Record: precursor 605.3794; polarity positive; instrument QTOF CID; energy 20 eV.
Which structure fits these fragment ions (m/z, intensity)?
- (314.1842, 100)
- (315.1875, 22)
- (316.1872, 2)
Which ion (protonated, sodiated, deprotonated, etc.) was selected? [2M+Na]+. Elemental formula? C16H25N3O2. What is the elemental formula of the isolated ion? C32H50N6NaO4+.
